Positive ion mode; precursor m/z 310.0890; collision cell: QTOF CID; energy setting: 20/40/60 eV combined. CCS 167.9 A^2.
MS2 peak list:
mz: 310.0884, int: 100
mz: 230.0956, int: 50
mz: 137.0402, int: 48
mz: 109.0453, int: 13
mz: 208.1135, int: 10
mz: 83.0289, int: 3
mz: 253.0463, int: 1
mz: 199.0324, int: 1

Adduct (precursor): [M+Na]+
Calc. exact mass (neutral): 287.0991
Write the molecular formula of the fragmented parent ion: C13H18FNNaO3S+
Key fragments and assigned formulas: 230.0956 C12H14FNNaO+, 137.0402 C8H6FO+, 109.0453 C7H6F+
Give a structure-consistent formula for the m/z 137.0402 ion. C8H6FO+
The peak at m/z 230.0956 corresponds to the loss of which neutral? CH4O2S
Notable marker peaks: 109.0453 = fluorobenzyl
Molecular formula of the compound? C13H18FNO3S
Compute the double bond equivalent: 5
Q: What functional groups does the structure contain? amide; benzene ring; aryl fluoride
Q: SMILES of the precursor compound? Cc1ccc(C(=O)NCC(C)(C)S(C)(=O)=O)c(F)c1
